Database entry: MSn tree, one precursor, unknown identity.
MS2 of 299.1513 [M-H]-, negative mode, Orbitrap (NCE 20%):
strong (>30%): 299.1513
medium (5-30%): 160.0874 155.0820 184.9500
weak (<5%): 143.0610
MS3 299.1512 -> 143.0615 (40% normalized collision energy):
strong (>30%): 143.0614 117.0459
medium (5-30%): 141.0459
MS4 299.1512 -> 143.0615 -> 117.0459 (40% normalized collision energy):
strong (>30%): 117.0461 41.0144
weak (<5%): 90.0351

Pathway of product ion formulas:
C16H19N4O2- -(C7H12N2O2)-> C9H7N2- -(C2H2)-> C7H5N2-
Question: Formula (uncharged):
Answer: C16H20N4O2
Question: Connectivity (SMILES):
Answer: CC(NC(=O)C1CCN(C)C(=O)C1)c1nc2ccccc2[nH]1
